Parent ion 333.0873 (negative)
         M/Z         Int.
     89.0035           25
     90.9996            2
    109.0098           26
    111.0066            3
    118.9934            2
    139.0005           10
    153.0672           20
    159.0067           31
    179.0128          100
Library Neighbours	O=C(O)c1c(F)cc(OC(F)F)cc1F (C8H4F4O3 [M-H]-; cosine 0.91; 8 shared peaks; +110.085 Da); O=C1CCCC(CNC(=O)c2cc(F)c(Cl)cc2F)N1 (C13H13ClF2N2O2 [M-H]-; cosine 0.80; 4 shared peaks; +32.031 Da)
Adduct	[M-H]-
Neutral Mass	334.0941
Formula	C14H14F4N2O3
Fragments	179.0128 C7H3F4O-; 159.0067 C7H2F3O-; 109.0098 C6H2FO-
Smiles	O=C1CCCC(CNC(=O)c2c(F)cc(OC(F)F)cc2F)N1
Name	4-(difluoromethoxy)-2,6-difluoro-N-{[(2R)-6-oxopiperidin-2-yl]methyl}benzamide
Instrument	Bruker timsTOF Pro 2
Collision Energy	20/40/60 eV combined
Ccs	178.7
